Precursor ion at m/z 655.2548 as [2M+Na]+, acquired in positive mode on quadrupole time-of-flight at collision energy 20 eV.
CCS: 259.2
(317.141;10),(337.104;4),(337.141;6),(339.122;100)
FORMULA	C19H16N4O
FRAGMENTS	339.122 C19H16N4NaO+
